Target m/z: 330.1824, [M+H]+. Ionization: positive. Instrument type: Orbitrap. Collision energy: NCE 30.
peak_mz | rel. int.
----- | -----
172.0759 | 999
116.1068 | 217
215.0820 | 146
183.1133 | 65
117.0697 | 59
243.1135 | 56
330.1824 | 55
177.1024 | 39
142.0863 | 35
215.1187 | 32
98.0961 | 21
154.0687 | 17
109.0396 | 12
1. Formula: C18H23N3O3
2. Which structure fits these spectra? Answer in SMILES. c1ccc(-c2cnc(C(C)NC(=O)N3CC(C)OC(C)C3)o2)cc1
